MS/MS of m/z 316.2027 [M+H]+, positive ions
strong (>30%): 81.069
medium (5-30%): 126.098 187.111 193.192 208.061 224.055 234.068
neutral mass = 315.1947
candidate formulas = C18H25N3O2 (+2.4 ppm), C13H25F4N3O (+6.5 ppm), C13H23F2N7 (-9.1 ppm); 18 CHNOPSFCl formulas within 10 ppm
formula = C18H25N3O2
smiles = Cc1c(C(NCCN2CCNC2=O)C(C)C)oc2ccccc12
instrument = Bruker timsTOF Pro 2
collision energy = 20/40/60 eV combined
ccs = 252.8
